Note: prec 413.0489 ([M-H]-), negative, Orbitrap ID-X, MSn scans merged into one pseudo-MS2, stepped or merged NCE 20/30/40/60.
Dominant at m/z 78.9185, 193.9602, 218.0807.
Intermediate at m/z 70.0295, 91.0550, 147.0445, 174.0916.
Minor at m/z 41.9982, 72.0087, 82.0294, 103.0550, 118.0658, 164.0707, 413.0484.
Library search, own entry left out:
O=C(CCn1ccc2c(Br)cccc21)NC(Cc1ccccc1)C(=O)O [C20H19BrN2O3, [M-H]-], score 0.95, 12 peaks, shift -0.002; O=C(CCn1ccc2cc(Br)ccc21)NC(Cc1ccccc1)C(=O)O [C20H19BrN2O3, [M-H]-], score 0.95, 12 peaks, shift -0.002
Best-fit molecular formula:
C20H19BrN2O3
In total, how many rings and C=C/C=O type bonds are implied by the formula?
12
Compound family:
Organic acids and derivatives > Carboxylic acids and derivatives > Amino acids, peptides, and analogues
Which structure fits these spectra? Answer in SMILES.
O=C(CCn1ccc2ccc(Br)cc21)NC(Cc1ccccc1)C(=O)O
